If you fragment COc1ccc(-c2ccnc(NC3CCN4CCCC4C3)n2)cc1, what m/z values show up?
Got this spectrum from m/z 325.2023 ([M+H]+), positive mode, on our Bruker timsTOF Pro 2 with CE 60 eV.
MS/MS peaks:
- intense: 70.0651; 96.0811; 124.1125
- moderate: 81.0697; 82.0656; 83.0729; 122.0968; 159.0792
- faint: 68.0489; 79.0544; 80.0495; 187.0752
